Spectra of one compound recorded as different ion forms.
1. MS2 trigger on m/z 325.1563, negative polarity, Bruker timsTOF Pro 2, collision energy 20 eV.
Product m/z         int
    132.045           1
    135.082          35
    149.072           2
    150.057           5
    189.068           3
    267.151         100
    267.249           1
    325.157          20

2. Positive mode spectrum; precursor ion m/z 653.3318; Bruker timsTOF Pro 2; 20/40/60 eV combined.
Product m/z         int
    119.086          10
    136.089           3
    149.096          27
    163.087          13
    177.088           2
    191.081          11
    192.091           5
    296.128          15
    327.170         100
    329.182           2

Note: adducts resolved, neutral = 326.1636 from 325.1563 as [M-H]-, 326.1623 from 653.3318 as [2M+H]+.
1. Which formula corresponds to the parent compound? C19H22N2O3
2. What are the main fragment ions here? from the [2M+H]+ precursor, 327.170 C19H23N2O3+; 296.128 C18H18NO3+; 191.081 C10H11N2O2+; 163.087 C9H11N2O+; 149.096 C10H13O+
3. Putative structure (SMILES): CNC(=O)c1cccc(NC(=O)COc2c(C)ccc(C)c2C)c1
